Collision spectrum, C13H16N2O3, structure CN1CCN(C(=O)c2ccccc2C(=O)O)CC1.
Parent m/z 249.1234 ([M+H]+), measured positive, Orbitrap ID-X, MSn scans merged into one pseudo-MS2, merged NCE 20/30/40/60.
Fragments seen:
249.1231: 14 <C13H17N2O3+>, 231.1125: 29 <C13H15N2O2+>, 174.0549: 25 <C10H8NO2+>, 149.0232: 100 <C8H5O3+>, 121.0285: 17 <C7H5O2+>, 101.1072: 60 <C5H13N2+>, 65.0385: 54 <C5H5+>, 58.0651: 26 <C3H8N+>
